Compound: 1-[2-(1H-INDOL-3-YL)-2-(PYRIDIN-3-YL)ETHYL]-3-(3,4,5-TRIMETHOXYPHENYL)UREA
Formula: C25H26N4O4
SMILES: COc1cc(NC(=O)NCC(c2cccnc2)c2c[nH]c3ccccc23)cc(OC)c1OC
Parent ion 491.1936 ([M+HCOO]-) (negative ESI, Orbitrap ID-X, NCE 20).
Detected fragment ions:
41.9980	35
219.0916	999
225.0870	26
236.1183	239
262.0975	57
445.1873	309
